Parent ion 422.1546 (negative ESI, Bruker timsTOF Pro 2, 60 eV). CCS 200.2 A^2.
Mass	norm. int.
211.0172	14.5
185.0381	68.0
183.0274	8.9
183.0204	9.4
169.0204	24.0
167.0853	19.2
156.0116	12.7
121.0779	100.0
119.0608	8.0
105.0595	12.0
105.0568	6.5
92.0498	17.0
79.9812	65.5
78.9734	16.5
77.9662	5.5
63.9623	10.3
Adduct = [M-H]-
Formula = C23H25N3O3S
Smiles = c1ccccc1C(CCNC(=O)NCc1cccc(S(N)(=O)=O)c1)c1ccccc1
